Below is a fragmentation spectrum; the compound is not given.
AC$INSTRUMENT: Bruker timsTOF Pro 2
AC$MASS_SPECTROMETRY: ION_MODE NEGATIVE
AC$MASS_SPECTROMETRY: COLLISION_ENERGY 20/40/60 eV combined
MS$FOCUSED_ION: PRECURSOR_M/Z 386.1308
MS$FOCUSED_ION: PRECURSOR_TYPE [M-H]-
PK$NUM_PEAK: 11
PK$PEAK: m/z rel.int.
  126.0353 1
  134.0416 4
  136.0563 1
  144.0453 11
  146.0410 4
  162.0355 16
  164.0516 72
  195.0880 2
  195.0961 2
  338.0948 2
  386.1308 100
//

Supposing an [M-H]- ion, M works out to 386.1308 + 1.0073 = 387.1381 Da.
Exam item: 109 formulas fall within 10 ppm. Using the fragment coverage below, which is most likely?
C23H18FN3O2 -0.6 ppm, 98%
C14H20F2N7O2P -0.9 ppm, 100%
C15H22FN5O4S +1.1 ppm, 100%
C16H15F2N9O +3.4 ppm, 100%
C20H19F2N3O3 -3.5 ppm, 100%
Both C20H19F2N3O3 and C16H15F2N9O account for the product ions equally. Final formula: C20H19F2N3O3 (-3.5 ppm, RDBE 12).
So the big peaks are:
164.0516 C9H7FNO-, loss of C11H11FN2O2
146.0410 C9H5FN-, loss of C11H13FN2O3
144.0453 C9H6NO-, loss of C11H12F2N2O2
134.0416 C8H5FN-, loss of C12H13FN2O3
The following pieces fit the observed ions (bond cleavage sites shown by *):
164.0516 *c1cc2c(cc1F)NC(=O)CC2
144.0453 *c1cc2c(cc1*)NC(=O)CC2
The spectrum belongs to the C20H19F2N3O3 compound O=C1CCc2cc(C(=O)Nc3cc(F)cc(N4CCOCC4)c3)c(F)cc2N1.
